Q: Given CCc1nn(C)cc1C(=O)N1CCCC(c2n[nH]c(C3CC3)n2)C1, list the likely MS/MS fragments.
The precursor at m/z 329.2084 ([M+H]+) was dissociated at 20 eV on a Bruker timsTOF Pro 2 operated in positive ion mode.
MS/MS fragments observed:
s >30% at m/z 137.071 [C7H9N2O+] 329.209 [C17H25N6O+].
m 5-30% at m/z 219.125 [C11H15N4O+].
w <5% at m/z 111.092 [C6H11N2+].
